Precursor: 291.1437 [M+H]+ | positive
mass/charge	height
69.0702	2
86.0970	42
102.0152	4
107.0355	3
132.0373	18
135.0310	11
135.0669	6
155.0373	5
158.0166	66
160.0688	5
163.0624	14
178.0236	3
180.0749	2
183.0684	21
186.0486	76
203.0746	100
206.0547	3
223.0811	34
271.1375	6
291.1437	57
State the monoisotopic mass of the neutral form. 290.1354
Formulas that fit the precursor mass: C9H18F4N4O2 (-0.6 ppm), C12H17F3N4O (+3.4 ppm), C10H14N10O (+4.2 ppm); 21 CHNOPSFCl formulas within 10 ppm
Write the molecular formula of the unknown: C12H17F3N4O
Precursor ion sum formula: C12H18F3N4O+
Structure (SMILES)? CCn1ncc(NC(=O)NC(C)C2CC2)c1C(F)(F)F
Instrument: Bruker timsTOF Pro 2
CE: 20/40/60 eV combined
CCS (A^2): 160.0
